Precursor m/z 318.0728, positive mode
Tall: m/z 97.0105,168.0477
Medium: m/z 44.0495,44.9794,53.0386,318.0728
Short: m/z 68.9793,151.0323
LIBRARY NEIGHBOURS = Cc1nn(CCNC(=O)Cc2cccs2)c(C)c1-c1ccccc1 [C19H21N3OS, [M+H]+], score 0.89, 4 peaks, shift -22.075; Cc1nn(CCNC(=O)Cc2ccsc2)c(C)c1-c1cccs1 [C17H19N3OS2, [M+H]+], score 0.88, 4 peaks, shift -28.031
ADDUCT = [M+H]+
FORMULA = C15H15N3OS2
PRECURSOR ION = C15H16N3OS2+
FRAGMENTS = 168.0477 C8H10NOS+, 97.0105 C5H5S+, 44.0495 C2H6N+
SMILES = O=C(Cc1cccs1)NCCn1ccc(-c2ccsc2)n1
INSTRUMENT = Orbitrap ID-X, MSn scans merged into one pseudo-MS2
COLLISION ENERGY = NCE 20/30/40/60 merged
